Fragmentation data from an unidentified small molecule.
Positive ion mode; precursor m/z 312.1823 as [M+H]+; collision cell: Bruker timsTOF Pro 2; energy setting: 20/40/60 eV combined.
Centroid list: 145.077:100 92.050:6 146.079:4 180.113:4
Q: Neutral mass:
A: 311.1746
Q: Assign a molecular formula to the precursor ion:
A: C17H22N5O+
Q: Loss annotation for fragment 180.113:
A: C8H8N2
Q: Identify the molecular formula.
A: C17H21N5O
Q: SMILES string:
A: c1cc(C)cc2ncc(CNC3CCOC3c3nccn3C)n12
